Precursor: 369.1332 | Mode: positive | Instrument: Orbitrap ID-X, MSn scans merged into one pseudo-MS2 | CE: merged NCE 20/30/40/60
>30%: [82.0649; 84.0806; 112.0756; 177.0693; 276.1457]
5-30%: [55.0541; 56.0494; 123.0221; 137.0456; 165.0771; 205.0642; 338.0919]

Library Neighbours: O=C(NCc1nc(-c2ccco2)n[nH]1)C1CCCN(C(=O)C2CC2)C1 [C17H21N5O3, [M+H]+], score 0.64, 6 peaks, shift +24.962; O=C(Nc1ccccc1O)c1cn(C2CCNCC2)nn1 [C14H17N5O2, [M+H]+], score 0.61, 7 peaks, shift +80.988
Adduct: [M+H]+
Neutral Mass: 368.1267
Formula: C14H20N6O4S
Fragments: 276.1457 C13H18N5O2+; 84.0806 C5H10N+; 82.0649 C5H8N+
Smiles: CCOc1cnc(-c2noc(C3CCN(S(=O)(=O)NC)CC3)n2)cn1
